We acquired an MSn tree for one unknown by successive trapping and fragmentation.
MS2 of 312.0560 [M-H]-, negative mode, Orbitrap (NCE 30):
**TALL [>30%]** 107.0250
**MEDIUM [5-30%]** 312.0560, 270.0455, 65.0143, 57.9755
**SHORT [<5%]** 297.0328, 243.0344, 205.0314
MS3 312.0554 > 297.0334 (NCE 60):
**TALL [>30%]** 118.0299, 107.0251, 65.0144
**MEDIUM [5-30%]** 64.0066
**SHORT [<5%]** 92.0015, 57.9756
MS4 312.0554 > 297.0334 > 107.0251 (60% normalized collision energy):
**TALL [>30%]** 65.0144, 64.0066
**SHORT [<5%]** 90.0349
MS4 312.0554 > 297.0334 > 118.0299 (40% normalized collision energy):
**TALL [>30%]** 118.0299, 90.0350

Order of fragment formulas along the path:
C14H10N5O2S- -(CH3)-> C13H7N5O2S-
{"formula": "C14H11N5O2S", "smiles": "COc1ccc(-c2nnc3sc(-c4cnoc4C)nn23)cc1"}
